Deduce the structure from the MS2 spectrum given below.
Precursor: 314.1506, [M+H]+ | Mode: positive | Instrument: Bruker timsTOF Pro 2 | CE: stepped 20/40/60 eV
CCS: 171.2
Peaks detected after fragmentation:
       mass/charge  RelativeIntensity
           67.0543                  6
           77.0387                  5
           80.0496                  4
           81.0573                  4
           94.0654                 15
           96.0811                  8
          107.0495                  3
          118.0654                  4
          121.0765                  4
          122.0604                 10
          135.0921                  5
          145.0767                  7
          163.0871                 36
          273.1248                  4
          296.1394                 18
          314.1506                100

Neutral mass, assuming [M+H]+: 314.1506 - 1.0073 = 313.1433 Da.
Neutral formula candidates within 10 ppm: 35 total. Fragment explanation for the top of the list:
C17H19N3O3 +2.2 ppm, 100%
C12H20ClN7O +4.9 ppm, 97%
C11H20N7O2P +5.5 ppm, 97%
Final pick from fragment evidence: C17H19N3O3, at +2.2 ppm, RDBE 10.
Main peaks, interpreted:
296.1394 C17H18N3O2+, loss of water (H2O)
163.0871 C9H11N2O+, loss of C8H9NO2
145.0767 C9H9N2+, loss of C8H11NO3
122.0604 C7H8NO+, loss of C10H12N2O2
94.0654 C6H8N+, loss of C11H12N2O3
Suggested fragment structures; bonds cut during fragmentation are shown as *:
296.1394 *C(=O)c1ccc(C)c(NC(=O)c2cnc(C)nc2C(C)C)c1
163.0871 *C(=O)c1cnc(C)nc1C(C)C
Compound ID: 4-methyl-3-[2-methyl-4-(propan-2-yl)pyrimidine-5-amido]benzoic acid; molecular formula C17H19N3O3; SMILES Cc1ncc(C(=O)Nc2cc(C(=O)O)ccc2C)c(C(C)C)n1
